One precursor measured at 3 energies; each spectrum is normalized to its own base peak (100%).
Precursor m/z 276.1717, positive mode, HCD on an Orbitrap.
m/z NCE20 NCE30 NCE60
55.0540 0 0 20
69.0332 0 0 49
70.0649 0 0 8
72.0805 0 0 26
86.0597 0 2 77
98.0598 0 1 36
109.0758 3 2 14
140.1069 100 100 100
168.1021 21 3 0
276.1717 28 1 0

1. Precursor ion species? [M+H]+
2. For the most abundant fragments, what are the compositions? 168.1021 C9H14NO2+, 140.1069 C8H14NO+, 109.0758 C6H9N2+, 98.0598 C5H8NO+, 86.0597 C4H8NO+, 72.0805 C4H10N+, 69.0332 C4H5O+, 55.0540 C4H7+
3. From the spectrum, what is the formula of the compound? C15H21N3O2
4. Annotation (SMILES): C(C)(C)C(C(=O)Nc1cnccc1C)N1CCCC1=O
